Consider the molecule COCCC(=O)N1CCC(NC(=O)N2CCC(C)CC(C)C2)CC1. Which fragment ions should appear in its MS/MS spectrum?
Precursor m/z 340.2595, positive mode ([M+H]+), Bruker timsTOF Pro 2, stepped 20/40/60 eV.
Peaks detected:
big peaks (> 30 %) | 340.260 [C18H34N3O3+], 169.134 [C9H17N2O+], 154.123 [C9H16NO+], 128.144 [C8H18N+]
mid-size peaks (5–30 %) | 254.223 [C14H28N3O+], 213.124 [C10H17N2O3+], 181.098 [C9H13N2O2+], 127.087 [C6H11N2O+], 126.128 [C8H16N+], 112.113 [C7H14N+], 112.076 [C6H10NO+], 109.101 [C8H13+], 98.097 [C6H12N+], 84.081 [C5H10N+], 69.070 [C5H9+]
small peaks (≤ 5 %) | 308.233 [C17H30N3O2+], 111.080 [C7H11O+], 98.060 [C5H8NO+], 97.101 [C7H13+], 83.086 [C6H11+]
CCS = 183.6
